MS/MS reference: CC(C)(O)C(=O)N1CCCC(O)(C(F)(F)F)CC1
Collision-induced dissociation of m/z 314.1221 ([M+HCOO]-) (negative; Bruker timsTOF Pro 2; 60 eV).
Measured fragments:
- MODERATE, 5-30%: 84.0451 [C4H6NO-],85.0287 [C4H5O2-],112.0742
- INTENSE, >30%: 68.9958 [CF3-]
CCS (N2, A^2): 169.4
